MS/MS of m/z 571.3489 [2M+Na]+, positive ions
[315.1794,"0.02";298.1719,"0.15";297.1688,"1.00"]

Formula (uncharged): C15H22N4O
Instrument: Bruker timsTOF Pro 2
Collision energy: 20 eV
Collision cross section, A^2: 245.4
